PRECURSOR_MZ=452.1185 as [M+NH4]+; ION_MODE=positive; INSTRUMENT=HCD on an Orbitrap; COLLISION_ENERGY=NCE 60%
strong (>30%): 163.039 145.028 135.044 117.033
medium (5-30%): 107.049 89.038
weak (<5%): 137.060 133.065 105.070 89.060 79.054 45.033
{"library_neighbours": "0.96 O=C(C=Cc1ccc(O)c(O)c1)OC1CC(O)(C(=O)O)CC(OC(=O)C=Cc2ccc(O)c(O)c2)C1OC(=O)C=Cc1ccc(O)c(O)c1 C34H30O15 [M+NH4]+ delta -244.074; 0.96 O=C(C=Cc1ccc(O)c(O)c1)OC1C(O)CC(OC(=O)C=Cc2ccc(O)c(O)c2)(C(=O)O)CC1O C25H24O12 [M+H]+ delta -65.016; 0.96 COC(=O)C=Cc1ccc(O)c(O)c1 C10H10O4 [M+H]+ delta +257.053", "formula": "C20H18O11", "fragments": "163.039 C9H7O3+, 145.028 C9H5O2+, 135.044 C8H7O2+, 117.033 C8H5O+, 89.038 C7H5+", "np_class": "Shikimates and Phenylpropanoids / Phenylpropanoids (C6-C3)", "smiles": "c1(O)cc(C=CC(=O)OC(C(=O)O)C(O)(Cc2ccc(O)c(O)c2)C(=O)O)ccc1O", "name": "Fukinolic acid"}
